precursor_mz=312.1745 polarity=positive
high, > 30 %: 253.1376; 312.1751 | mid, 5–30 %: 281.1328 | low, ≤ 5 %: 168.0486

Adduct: [M+H]+
Formula: C15H25N3O2S
Fragments: 281.1328 C14H21N2O2S+, 253.1376 C13H21N2OS+, 168.0486 C8H10NOS+
Smiles: CNC(=O)C(CC(C)C)NC(=O)c1cnc(C(C)(C)C)s1
Instrument: Bruker timsTOF Pro 2
Collision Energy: 20 eV
Ccs: 185.8
